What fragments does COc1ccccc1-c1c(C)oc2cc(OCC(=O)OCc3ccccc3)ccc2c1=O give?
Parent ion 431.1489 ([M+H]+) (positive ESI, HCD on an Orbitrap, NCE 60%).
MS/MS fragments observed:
mz,intensity
295.097,100
91.054,65
254.094,40
267.102,39
266.094,33
132.057,26
401.102,18
282.089,14
399.123,13
431.149,13
263.070,9
341.102,7
415.117,7
235.075,6
251.070,5
131.049,5
237.055,5
265.049,4
207.066,3
